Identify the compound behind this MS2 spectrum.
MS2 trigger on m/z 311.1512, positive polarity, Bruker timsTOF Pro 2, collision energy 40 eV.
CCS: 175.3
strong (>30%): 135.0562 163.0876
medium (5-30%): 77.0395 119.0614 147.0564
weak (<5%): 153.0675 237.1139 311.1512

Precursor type [M+H]+; M(neutral) = 311.1512 - 1.0073 = 310.1439 Da.
Candidate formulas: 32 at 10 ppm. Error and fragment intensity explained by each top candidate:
C14H19FN4O3 -0.6 ppm, 99%
C15H23N2O3P -2.3 ppm, 99%
C17H18N4O2 +3.1 ppm, 99%
Candidate C17H18N4O2 preferred (+3.1 ppm, RDBE 11); candidates such as C14H19FN4O3 achieve the same coverage only with more heteroatom kinds.
The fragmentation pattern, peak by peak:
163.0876 C9H11N2O+, loss of C8H8N2O
147.0564 C8H7N2O+, loss of C9H12N2O
135.0562 C7H7N2O+, loss of C10H12N2O
119.0614 C7H7N2+, loss of C10H12N2O2
77.0395 C6H5+, loss of C11H14N4O2; phenyl
Assigned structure CCn1nc(C2CC2)cc1C(=O)N1CC(=O)Nc2ccccc21; molecular formula C17H18N4O2.
